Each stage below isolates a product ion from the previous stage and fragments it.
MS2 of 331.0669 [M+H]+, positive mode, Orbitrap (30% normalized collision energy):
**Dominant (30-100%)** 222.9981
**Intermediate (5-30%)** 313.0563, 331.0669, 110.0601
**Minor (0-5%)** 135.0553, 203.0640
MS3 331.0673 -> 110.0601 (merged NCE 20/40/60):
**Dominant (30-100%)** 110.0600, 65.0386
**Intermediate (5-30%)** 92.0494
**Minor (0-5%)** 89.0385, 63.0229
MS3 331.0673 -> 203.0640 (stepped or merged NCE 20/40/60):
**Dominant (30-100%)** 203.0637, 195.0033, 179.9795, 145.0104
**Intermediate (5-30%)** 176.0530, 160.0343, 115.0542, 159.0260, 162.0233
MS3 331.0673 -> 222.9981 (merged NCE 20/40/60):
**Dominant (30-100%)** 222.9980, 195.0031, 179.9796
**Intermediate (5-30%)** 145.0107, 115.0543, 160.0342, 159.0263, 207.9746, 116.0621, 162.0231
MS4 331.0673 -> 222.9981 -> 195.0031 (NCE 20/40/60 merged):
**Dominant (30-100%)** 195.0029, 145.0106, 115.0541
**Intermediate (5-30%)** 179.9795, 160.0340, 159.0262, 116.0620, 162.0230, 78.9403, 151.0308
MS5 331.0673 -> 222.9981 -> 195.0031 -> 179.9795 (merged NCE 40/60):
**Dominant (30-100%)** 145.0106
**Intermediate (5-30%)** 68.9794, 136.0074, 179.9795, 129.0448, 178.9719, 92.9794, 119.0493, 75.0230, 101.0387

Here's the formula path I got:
C17H16ClN2OS+ -(C6H8N2)-> C11H8ClOS+ -(CO)-> C10H8ClS+ -(CH3)-> C9H5ClS+
Formula	C17H15ClN2OS
Smiles	CCc1ccc2c(Cl)c(C(=O)NCc3ccccn3)sc2c1
